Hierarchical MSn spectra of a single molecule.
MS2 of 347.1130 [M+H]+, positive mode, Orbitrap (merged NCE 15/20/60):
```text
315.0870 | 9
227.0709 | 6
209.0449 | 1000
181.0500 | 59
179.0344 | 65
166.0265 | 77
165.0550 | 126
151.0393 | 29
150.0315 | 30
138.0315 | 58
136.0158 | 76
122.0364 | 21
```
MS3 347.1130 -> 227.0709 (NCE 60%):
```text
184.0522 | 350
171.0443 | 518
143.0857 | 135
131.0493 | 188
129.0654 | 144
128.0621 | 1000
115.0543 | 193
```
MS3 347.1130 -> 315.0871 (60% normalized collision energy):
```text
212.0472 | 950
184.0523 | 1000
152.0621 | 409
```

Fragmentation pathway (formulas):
C18H19O7+ -(C4H8O4)-> C14H11O3+
C18H19O7+ -(CH4O)-> C17H15O6+
Question: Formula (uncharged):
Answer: C18H18O7
Question: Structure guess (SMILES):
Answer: c1c(O)cc(OC)c(C(=O)c2c(O)cc(C)cc2OC)c1C(=O)OC
Question: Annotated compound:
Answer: Monomethylsulochrin
